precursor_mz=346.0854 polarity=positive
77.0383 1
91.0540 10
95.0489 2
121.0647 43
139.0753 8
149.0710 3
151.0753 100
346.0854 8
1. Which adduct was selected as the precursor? [M+H]+
2. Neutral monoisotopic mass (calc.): 345.0783
3. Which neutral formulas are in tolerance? C16H15N3O4S (-0.6 ppm), C11H22Cl2N3O3P (+1.6 ppm), C10H18Cl2FN5O3 (+3.0 ppm), C11H15F4N3O3S (+3.2 ppm); 47 CHNOPSFCl formulas within 5 ppm
4. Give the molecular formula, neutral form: C16H15N3O4S
5. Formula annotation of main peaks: 151.0753 C9H11O2+, 139.0753 C8H11O2+, 121.0647 C8H9O+, 91.0540 C7H7+
6. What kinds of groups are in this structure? carboxylic acid; methoxy; benzene ring; thiophene; pyrimidine
7. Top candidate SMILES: COc1ccc(CNc2ncnc3c(C(=O)O)csc23)c(OC)c1
8. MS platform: Orbitrap ID-X
9. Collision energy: NCE 20/30/60 merged
